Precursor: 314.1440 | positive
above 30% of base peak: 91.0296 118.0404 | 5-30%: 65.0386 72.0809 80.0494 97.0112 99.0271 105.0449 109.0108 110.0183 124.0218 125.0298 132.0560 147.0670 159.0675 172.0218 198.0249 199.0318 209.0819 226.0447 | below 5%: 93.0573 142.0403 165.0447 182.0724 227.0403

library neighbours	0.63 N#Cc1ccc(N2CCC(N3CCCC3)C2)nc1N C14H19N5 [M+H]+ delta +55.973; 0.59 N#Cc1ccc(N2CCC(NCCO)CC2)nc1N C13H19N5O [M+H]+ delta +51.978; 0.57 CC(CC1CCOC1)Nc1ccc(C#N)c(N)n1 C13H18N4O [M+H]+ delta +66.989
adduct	[M+H]+
neutral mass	313.1361
candidate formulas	C16H19N5S (+1.9 ppm), C15H21ClFN3O (+3.2 ppm), C11H25FN3O2PS (-7.0 ppm), C12H21F2NO6 (+9.7 ppm); 33 CHNOPSFCl formulas within 10 ppm
formula	C16H19N5S
precursor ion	C16H20N5S+
rdbe	10
groups	tertiary amine, nitrile, pyridine, pyrrolidine, thiophene
smiles	N#Cc1ccc(NCC(c2cccs2)N2CCCC2)nc1N
name	2-amino-6-{[2-(pyrrolidin-1-yl)-2-(thiophen-2-yl)ethyl]amino}pyridine-3-carbonitrile
instrument	Bruker timsTOF Pro 2
collision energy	60 eV
ccs	172.6
